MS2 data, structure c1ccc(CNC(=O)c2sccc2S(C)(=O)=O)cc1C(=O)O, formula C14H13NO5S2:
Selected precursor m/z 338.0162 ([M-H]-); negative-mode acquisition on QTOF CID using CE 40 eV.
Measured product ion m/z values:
82.997:6
96.004:11
97.012:9
113.007:31
132.046:27
160.974:100
176.033:6
CCS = 174.7
